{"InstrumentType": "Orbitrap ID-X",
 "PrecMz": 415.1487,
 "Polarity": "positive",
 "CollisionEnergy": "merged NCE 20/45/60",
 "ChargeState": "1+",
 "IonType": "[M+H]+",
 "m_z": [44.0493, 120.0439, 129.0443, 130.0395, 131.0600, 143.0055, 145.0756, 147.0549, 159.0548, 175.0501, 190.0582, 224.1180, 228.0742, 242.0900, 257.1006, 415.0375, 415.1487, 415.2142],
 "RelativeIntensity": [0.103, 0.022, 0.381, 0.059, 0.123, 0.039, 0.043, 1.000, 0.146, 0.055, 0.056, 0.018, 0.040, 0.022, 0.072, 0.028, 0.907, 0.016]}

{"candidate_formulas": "C20H17F3N6O (-0.4 ppm), C20H25F2O5P (+1.6 ppm), C17H24ClFN6OS (+2.3 ppm), C18H22F3N4O2P (-4.4 ppm); 92 CHNOPSFCl formulas within 5 ppm", "formula": "C20H17F3N6O", "fragments": "257.1006 C11H12F3N4+; 159.0548 C9H7N2O+; 131.0600 C8H7N2+; 129.0443 C8H5N2+; 44.0493 C2H6N+", "rdbe": "14", "smiles": "C1C2CN(c3nccc(C(F)(F)F)n3)CC2CN1C(=O)c1cnc2ccccc2n1"}
